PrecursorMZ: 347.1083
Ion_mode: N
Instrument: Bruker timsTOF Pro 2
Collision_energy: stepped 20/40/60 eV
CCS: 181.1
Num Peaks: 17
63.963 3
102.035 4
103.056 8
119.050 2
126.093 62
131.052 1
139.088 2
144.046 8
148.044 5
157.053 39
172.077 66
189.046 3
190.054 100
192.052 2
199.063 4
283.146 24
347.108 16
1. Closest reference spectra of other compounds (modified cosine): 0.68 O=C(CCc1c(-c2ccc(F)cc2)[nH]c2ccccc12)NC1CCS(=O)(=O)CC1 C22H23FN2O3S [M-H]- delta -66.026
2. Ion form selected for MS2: [M-H]-
3. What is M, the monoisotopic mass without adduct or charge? 348.1144
4. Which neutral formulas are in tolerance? C10H20N8O2S2 (+1.5 ppm), C17H20N2O4S (+3.4 ppm), C10H12F4N10 (-7.7 ppm), C11H25O10P (-8.5 ppm), C13H13F5N6 (+9.7 ppm); 93 CHNOPSFCl formulas within 10 ppm
5. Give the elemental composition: C17H20N2O4S
6. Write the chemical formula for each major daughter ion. 190.054 C7H12NO3S-; 148.044 C5H10NO2S-; 144.046 C9H6NO-; 126.093 C7H12NO-
7. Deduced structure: O=C(CS(=O)(=O)Cc1cc(-c2ccccc2)on1)NC1CCCC1
